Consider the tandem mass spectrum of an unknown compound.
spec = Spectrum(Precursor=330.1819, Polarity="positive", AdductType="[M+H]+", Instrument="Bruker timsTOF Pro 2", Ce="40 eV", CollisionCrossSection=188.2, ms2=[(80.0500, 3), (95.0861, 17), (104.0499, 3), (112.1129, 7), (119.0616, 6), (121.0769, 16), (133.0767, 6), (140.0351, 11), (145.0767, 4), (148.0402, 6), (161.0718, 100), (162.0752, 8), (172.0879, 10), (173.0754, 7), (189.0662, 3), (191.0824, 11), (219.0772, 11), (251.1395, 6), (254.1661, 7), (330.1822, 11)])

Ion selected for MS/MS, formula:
C18H24N3O3+
Determine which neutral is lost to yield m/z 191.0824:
C8H13NO
Provide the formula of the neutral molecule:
C18H23N3O3
Number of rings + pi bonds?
9
Moieties:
amide; lactam; pyridine; morpholine
Propose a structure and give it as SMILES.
c1ncccc1C1C(C(=O)N2CC3(CCCC3)C2)OCC(=O)N1C
